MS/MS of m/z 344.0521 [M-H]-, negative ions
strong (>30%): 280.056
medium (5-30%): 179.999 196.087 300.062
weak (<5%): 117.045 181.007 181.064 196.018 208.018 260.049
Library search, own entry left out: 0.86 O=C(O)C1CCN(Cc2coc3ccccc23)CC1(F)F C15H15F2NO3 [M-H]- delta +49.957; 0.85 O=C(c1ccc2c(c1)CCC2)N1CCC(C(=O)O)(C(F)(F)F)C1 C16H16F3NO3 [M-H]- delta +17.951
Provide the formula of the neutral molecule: C13H13F2N3O4S
Mass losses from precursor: CO2 (carbon dioxide) to 300.062
Please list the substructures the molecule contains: carboxylic acid, sulfonamide, pyridine, piperidine
Please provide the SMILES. O=C(O)C1CN(S(=O)(=O)c2c[nH]c3ncccc23)CCC1(F)F
Instrument: Orbitrap ID-X
Energy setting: 30% (normalized)
